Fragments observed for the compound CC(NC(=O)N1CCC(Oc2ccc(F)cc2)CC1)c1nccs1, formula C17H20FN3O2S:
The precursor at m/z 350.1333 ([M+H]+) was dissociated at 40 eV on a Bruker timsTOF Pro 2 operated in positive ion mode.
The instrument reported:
strong (>30%): 112.0219 [C5H6NS+]
medium (5-30%): 84.0811 [C5H10N+] 155.0277 [C6H7N2OS+] 196.1139 [C11H15FNO+]
weak (<5%): 95.0294 [C6H4F+] 110.0606 125.0404 [C7H6FO+] 151.0556 [C9H8FO+] 194.0616 [C10H9FNO2+] 222.0922 [C12H13FNO2+]
Ion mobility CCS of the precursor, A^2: 186.7
